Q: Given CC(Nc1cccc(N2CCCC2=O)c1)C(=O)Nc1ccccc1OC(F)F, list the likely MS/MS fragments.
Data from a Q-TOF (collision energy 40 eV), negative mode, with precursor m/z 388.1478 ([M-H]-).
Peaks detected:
peak_mz  I(rel)  Ion
108.045  48  C6H6NO-
118.030  100  C7H4NO-
144.046  9
158.042  4
201.100  8
229.096  9  C13H13N2O2-
338.150  13  C19H20N3O3-
